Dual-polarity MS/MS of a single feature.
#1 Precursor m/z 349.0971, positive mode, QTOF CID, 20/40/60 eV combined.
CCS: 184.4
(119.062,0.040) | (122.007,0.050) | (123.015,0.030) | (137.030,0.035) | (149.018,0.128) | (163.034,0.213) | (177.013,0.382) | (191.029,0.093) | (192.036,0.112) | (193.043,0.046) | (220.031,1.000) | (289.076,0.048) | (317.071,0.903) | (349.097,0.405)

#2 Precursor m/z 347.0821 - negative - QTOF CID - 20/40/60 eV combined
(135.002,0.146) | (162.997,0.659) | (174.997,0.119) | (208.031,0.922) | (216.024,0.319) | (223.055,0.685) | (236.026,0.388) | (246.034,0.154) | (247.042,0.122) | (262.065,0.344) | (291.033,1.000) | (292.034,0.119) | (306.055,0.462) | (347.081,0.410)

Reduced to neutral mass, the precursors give 348.0898 from 349.0971 as [M+H]+; 348.0894 from 347.0821 as [M-H]-.
Question: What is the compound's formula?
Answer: C15H16N4O4S
Question: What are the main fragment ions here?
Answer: from the [M-H]- precursor, 246.034 C11H8N3O2S-, 223.055 C10H11N2O2S-, 216.024 C10H6N3OS-, 208.031 C9H8N2O2S-, 174.997 C8H3N2OS-
Question: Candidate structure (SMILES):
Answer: c1(C)c(C(=O)Nc2conc2C)sc2nc(COC)nc(OC)c12
